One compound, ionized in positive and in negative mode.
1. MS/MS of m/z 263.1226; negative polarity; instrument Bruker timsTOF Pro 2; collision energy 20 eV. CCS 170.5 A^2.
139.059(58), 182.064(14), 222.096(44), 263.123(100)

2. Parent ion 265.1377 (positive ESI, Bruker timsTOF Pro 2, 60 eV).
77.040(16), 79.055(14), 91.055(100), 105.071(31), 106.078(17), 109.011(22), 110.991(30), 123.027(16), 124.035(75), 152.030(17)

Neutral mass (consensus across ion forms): 264.1299 from 263.1226 as [M-H]-, 264.1304 from 265.1377 as [M+H]+
1. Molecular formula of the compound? C14H20N2OS
2. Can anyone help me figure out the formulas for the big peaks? from the [M+H]+ precursor, 152.030 C8H8OS+, 124.035 C7H8S+, 123.027 C7H7S+, 110.991 C5H3OS+
3. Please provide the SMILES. CCC(CC#N)NC(=O)c1ccc(C(C)(C)C)s1
